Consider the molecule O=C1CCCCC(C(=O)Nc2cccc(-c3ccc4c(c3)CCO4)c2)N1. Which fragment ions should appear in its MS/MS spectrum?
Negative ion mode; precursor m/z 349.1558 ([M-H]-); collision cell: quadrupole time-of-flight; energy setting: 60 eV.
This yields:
210.092  1000 C14H12NO-
209.085  196 C14H11NO-
119.050  104 C8H7O-
182.061  21 C12H8NO-
CCS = 198.5
